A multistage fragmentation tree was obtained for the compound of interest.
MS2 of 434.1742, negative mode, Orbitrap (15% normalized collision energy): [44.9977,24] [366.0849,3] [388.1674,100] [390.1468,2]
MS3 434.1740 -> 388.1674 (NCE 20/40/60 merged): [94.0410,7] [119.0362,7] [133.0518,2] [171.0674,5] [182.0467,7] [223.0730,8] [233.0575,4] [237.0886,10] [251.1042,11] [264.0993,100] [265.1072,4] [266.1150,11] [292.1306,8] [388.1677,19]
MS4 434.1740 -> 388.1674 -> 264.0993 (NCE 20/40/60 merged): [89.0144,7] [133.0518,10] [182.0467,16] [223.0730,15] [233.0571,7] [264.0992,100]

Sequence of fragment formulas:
C22H21FN7O2- -(CH2O2)-> C21H19FN7- -(C8H9F)-> C13H10N7-
ADDUCT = [M+HCOO]-
FORMULA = C21H20FN7
SMILES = CC(Nc1cc(-c2cnn(C)c2)cc(Nc2cnccn2)n1)c1ccc(F)cc1
NAME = ilginatinib
